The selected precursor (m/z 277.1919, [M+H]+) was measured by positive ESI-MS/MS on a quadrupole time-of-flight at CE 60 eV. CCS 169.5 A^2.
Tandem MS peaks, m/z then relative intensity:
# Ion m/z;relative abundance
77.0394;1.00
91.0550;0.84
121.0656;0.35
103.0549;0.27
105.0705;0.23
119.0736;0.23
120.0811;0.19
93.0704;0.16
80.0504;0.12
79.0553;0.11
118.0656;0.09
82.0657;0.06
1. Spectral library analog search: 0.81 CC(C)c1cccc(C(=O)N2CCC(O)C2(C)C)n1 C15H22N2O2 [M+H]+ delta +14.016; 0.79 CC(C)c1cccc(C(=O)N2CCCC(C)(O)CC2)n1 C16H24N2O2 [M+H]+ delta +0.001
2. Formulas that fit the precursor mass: C9H24N8S (+0.6 ppm), C16H24N2O2 (+3.1 ppm), C15H29ClO2 (-3.6 ppm), C11H25ClN6 (+6.2 ppm), C13H28N2O2S (-9.1 ppm); 8 CHNOPSFCl formulas within 10 ppm
3. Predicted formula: C16H24N2O2
4. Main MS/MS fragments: 121.0656 C8H9O+; 105.0705 C8H9+; 103.0549 C8H7+; 91.0550 C7H7+; 77.0394 C6H5+
5. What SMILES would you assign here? C(C)C1(CNC(=O)NCc2cccc(CO)c2)CCC1
